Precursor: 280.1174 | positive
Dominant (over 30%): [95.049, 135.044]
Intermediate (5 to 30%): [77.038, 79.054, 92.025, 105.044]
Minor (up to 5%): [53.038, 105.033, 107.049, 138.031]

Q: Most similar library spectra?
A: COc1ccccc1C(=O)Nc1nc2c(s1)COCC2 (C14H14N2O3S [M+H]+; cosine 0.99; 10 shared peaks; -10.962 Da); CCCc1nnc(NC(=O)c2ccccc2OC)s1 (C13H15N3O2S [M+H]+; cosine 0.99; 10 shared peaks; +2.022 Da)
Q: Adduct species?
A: [M+H]+
Q: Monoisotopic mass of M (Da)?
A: 279.1107
Q: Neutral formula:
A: C14H17NO5
Q: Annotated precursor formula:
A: C14H18NO5+
Q: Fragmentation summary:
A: 135.044 C8H7O2+; 95.049 C6H7O+; 92.025 C6H4O+; 79.054 C6H7+; 77.038 C6H5+
Q: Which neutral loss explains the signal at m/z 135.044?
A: C6H11NO3
Q: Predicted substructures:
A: carboxylic acid; amide; methoxy; benzene ring; morpholine
Q: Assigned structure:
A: c1(OC)ccccc1C(=O)N1CCOCC1CC(=O)O
Q: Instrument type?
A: Orbitrap ID-X
Q: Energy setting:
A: 60% (normalized)
